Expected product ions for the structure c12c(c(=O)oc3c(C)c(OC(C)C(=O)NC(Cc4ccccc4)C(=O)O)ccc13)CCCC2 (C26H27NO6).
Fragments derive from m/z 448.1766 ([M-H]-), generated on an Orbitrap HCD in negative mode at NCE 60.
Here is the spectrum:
+++, 30-100%: 229.0860 [C14H13O3-] | ++, 5-30%: 201.0547
